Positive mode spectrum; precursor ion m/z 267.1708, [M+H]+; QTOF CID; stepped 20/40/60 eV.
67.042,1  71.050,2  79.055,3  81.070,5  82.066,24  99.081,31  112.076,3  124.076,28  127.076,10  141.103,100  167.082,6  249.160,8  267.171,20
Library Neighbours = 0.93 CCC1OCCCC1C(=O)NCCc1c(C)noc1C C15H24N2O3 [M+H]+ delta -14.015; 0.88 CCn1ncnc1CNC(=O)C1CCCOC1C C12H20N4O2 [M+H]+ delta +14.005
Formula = C14H22N2O3
Neutral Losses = H2O (water) to 249.160
Smiles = Cc1noc(C)c1CCNC(=O)C1CCCOC1C
Name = N-[2-(3,5-dimethyl-1,2-oxazol-4-yl)ethyl]-2-methyloxane-3-carboxamide
